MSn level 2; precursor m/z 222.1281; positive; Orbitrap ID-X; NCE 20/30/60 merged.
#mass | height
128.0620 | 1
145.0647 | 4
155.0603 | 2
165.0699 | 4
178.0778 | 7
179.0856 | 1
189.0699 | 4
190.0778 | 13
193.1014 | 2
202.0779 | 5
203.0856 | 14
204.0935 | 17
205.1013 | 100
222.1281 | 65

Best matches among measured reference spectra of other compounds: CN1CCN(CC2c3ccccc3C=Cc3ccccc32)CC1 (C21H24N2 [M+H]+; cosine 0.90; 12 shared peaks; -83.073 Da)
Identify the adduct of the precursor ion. [M+H]+
Which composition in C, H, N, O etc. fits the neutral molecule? C16H15N
Elemental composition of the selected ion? C16H16N+
Note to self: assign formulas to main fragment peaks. 205.1013 C16H13+; 204.0935 C16H12+; 190.0778 C15H10+
Molecule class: Dibenzocycloheptenes
Translate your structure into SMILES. CC12NC(Cc3ccccc31)c1ccccc12
